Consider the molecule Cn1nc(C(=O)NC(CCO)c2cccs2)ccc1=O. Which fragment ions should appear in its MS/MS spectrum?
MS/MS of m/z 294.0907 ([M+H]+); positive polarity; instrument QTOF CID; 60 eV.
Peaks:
m/z | Relative intensity | annotation
66.034 | 11 | 
70.029 | 6 | C3H4NO+
77.038 | 30 | 
78.047 | 7 | 
79.055 | 6 | 
80.013 | 100 | C4H2NO+
82.066 | 6 | 
83.038 | 7 | C4H5NO+
84.045 | 40 | C4H6NO+
93.043 | 19 | C5H5N2+
93.047 | 11 | 
94.028 | 11 | C5H4NO+
94.031 | 12 | 
97.010 | 66 | C5H5S+
111.026 | 80 | C6H7S+
111.030 | 12 | 
111.056 | 77 | C5H7N2O+
123.028 | 5 | C7H7S+
154.061 | 46 | C6H8N3O2+
154.067 | 14 | 
Ion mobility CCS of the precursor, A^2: 172.2
